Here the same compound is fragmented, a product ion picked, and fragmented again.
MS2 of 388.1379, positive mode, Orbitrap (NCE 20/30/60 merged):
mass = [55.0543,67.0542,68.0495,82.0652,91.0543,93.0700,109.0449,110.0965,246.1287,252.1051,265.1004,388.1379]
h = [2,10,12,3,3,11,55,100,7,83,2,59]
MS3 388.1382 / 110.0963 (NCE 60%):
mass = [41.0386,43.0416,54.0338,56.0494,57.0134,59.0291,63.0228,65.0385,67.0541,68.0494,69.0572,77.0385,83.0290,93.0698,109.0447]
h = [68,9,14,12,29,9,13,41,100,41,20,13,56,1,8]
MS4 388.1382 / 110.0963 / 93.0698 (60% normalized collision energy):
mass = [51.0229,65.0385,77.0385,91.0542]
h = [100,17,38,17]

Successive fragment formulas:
C21H23FNO3S+, minus C14H11FO3S gives C7H12N+, minus H3N gives C7H9+
Give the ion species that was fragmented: [M+H]+. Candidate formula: C21H22FNO3S. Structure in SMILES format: O=C(Cc1ccc(F)cc1)N1C2CCC1CC(S(=O)(=O)c1ccccc1)C2.
